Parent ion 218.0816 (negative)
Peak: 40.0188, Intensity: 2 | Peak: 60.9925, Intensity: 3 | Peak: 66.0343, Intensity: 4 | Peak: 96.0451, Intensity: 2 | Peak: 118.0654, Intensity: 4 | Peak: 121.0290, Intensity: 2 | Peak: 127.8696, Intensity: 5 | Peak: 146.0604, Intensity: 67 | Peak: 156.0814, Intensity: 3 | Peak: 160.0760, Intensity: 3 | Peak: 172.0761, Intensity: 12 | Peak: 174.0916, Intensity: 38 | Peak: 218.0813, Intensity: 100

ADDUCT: [M-H]-
NEUTRAL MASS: 219.0895
FORMULA: C12H13NO3
PRECURSOR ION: C12H12NO3-
FRAGMENTS: 174.0916 C11H12NO-, 172.0761 C11H10NO-, 146.0604 C9H8NO-
NEUTRAL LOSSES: CO2 (carbon dioxide) to 174.0916, CH2O2 (formic acid (or H2O + CO)) to 172.0761
RDBE: 7
SMILES: O=C(O)C1CCCN1C(=O)c1ccccc1
INSTRUMENT: Orbitrap ID-X
COLLISION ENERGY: NCE 20%
